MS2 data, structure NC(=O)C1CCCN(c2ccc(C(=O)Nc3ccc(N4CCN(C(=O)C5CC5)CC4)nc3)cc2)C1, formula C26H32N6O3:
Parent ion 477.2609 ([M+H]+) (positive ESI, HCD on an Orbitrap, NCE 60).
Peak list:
69.0331 | 19 = C4H5O+; 70.0649 | 3 = C4H8N+; 112.0753 | 3 = C6H10NO+; 137.0707 | 6 = C7H9N2O+; 158.0962 | 4 = C11H12N+
160.1118 | 15 = C11H14N+; 162.0659 | 22 = C8H8N3O+; 186.0910 | 8 = C12H12NO+; 231.1129 | 100 = C13H15N2O2+; 295.1557 | 4 = C17H19N4O+
321.1715 | 10 = C19H21N4O+; 366.1926 | 19 = C20H24N5O2+
